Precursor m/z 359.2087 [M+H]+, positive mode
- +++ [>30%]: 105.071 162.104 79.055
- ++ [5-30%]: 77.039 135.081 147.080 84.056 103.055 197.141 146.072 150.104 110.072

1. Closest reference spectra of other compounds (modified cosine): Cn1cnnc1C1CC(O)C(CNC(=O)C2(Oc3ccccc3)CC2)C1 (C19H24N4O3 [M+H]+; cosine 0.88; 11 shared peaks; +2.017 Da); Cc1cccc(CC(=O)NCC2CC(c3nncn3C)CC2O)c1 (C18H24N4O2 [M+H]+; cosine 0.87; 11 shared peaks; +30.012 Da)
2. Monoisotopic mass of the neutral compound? 358.2005
3. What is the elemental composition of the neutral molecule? C19H26N4O3
4. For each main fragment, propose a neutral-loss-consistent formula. 197.141 C9H17N4O+, 162.104 C9H12N3+, 135.081 C9H11O+, 105.071 C8H9+, 103.055 C8H7+, 84.056 C3H6N3+, 79.055 C6H7+, 77.039 C6H5+
5. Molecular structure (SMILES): COc1ccc(C)cc1CC(=O)NCC1CC(c2nncn2C)CC1O
6. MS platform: Bruker timsTOF Pro 2
7. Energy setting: 60 eV
8. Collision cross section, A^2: 187.7
